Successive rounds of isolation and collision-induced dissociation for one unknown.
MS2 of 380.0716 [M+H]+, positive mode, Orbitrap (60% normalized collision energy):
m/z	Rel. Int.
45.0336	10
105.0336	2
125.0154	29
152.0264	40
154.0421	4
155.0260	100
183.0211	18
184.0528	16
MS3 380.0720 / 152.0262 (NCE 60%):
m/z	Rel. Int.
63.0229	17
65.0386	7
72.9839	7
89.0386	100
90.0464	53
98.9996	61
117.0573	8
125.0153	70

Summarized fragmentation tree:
C18H19ClNO4S+, minus C10H12O4S gives C8H7ClN+
Based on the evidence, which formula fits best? C18H18ClNO4S. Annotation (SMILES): COC(=O)C(c1ccccc1Cl)N1CCc2sc(OC(C)=O)cc2C1. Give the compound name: vicagrel.
